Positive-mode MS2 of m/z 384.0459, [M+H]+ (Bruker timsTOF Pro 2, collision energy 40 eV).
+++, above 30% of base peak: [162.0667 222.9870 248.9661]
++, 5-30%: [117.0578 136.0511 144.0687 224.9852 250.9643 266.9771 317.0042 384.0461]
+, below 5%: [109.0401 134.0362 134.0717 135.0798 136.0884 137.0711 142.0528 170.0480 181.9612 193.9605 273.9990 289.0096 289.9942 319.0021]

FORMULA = C17H14BrN5O
SMILES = O=C(Nc1cnc(C2CC2)nc1)c1cn(-c2ccc(Br)cc2)cn1
